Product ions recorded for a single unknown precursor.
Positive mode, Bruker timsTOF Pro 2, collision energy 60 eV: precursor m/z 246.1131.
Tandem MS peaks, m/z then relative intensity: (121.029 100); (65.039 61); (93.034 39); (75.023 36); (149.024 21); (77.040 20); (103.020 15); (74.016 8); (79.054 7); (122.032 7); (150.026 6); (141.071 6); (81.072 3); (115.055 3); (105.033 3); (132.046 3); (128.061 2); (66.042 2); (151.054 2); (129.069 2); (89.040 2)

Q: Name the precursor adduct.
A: [M+H]+
Q: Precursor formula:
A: C14H16NO3+
Q: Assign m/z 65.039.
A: C5H5+
Q: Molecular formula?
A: C14H15NO3
Q: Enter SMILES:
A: O=C(c1cccc(C(=O)O)c1)N1CCC(=C)CC1
